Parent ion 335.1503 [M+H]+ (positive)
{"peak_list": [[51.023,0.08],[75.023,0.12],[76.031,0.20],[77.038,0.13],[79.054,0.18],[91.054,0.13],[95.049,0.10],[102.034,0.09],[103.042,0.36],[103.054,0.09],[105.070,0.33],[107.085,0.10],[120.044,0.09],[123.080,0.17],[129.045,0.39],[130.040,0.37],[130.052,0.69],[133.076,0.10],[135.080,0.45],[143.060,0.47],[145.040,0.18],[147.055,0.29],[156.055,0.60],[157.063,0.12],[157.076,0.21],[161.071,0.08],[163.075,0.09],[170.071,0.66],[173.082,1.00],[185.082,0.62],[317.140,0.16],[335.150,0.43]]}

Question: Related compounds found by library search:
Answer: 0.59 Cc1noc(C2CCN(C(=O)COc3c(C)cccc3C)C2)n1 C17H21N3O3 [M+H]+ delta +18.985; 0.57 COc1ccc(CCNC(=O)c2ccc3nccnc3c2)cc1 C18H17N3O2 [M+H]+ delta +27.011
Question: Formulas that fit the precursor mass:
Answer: C19H18N4O2 (+0.1 ppm), C13H25F3O4S (+1.4 ppm), C9H24FN4O6P (+3.8 ppm), C12H15FN10O (+4.8 ppm); 29 CHNOPSFCl formulas within 5 ppm
Question: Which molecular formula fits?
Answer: C19H18N4O2
Question: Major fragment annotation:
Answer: 185.082 C10H9N4+, 173.082 C9H9N4+, 130.052 C8H6N2+
Question: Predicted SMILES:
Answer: Cc1cc(C)cc(OCC(=O)NN=Cc2cnc3ccccc3n2)c1
Question: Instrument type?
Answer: Orbitrap ID-X, MSn scans merged into one pseudo-MS2
Question: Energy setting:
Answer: stepped or merged NCE 20/30/40/60
